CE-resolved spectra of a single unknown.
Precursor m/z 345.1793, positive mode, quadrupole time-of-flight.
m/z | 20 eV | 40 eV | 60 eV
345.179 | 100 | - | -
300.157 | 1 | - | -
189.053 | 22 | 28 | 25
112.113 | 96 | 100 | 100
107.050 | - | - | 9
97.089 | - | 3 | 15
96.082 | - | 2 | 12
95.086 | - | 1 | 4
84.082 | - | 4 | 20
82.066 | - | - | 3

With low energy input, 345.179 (C17H24F3N2O2+) is the prominent product ion; with high energy input, 112.113 (C7H14N+) is.
{"adduct": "[M+H]+", "formula": "C17H23F3N2O2", "smiles": "CC1(C)CCCNC1C(=O)NCc1ccc(OCC(F)(F)F)cc1"}
